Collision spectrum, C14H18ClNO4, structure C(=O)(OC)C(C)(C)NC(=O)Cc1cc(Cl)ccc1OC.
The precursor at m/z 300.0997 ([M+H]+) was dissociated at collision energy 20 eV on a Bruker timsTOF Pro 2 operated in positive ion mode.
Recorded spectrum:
**+++ (above 30% of base peak)** 118.087 [C5H12NO2+] / 155.027 [C8H8ClO+]
**++ (5-30%)** 240.079 [C12H15ClNO2+]
**+ (below 5%)** 300.099 [C14H19ClNO4+] / 268.074 [C13H15ClNO3+] / 101.060 [C5H9O2+]
